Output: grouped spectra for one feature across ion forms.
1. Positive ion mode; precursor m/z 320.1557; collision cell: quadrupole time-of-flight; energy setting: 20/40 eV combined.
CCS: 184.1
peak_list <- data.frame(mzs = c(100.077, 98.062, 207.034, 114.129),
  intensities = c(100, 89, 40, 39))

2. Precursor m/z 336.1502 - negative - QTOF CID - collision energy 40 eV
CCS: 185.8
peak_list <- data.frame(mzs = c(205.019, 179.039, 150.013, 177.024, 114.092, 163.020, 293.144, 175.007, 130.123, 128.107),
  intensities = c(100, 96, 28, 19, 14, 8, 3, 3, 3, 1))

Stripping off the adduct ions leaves 337.1590 from 320.1557 as [M+H-H2O]+; 337.1575 from 336.1502 as [M-H]-.
Elemental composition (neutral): C15H23N5O2S. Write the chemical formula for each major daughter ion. from the [M+H-H2O]+ precursor, 207.034 C8H7N4OS+; 114.129 C7H16N+; 100.077 C5H10NO+; 98.062 C5H8NO+. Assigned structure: CC(C)N(CC(C)(C)O)C(=O)NCc1nc(-c2cccs2)n[nH]1.
